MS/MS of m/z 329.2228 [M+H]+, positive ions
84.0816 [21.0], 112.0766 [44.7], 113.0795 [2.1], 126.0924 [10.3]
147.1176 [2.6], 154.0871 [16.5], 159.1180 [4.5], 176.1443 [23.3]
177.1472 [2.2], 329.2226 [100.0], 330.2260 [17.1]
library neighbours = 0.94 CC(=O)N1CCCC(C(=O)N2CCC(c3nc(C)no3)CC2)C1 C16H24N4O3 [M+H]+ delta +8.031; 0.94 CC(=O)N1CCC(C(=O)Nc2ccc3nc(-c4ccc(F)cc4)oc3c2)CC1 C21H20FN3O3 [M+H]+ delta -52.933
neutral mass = 328.2151
formula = C20H28N2O2
smiles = CC(=O)N1CCCC(C(=O)N2CCc3c(cccc3C(C)C)C2)C1
instrument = Bruker timsTOF Pro 2
collision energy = 20/40/60 eV combined
ccs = 184.7
